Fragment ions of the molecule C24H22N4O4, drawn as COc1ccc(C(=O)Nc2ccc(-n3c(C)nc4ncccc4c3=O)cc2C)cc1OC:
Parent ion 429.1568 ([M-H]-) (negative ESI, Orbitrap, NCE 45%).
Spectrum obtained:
81.0339 6
105.0213 12
107.0131 11
122.0366 8
123.0444 9
291.0877 17
371.1140 7
385.1296 12
399.1090 100
413.1248 27
414.1326 11
429.1563 17
